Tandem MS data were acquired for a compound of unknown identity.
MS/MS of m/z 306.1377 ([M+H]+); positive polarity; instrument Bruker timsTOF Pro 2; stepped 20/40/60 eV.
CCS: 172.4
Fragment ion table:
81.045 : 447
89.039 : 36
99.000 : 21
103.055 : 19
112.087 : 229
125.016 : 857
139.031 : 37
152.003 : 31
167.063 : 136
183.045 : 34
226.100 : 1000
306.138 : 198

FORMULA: C16H20ClN3O
SMILES: c1ccc(C(C(=O)N(C)Cc2c[nH]cn2)C(C)C)cc1Cl
